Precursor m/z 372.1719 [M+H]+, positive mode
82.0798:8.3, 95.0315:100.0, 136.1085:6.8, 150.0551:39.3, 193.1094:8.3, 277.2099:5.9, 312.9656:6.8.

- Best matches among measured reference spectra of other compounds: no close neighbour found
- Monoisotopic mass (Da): 371.1645
- Formulas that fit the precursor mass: C20H22FN3O3 (+0.3 ppm), C13H22FN9OS (-1.6 ppm), C8H22F5N9S (+1.9 ppm), C15H25N5O4S (+5.1 ppm), C16H26FN5S2 (+8.8 ppm); 70 CHNOPSFCl formulas within 10 ppm
- what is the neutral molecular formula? C20H22FN3O3
- formula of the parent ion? C20H23FN3O3+
- Annotate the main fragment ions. 150.0551 C8H8NO2+
- Give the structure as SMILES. CCc1c[nH]c(=O)c(C(=O)N2CCCN(C(=O)c3ccccc3F)CC2)c1
- Which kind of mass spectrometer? Bruker timsTOF Pro 2
- CE: 60 eV
- Collision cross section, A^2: 264.9
